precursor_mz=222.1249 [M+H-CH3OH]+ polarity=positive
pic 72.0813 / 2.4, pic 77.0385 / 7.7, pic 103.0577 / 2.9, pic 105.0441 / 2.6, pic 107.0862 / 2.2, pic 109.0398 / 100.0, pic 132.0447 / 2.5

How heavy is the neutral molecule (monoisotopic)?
253.1426
Which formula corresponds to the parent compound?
C12H19N3O3
What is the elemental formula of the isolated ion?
C11H16N3O2+
Structure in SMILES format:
CCC(C)(CC(=O)OC)NC(=O)c1cc(C)n[nH]1
Which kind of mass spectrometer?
Bruker timsTOF Pro 2
Energy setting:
60 eV
CCS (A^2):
148.0
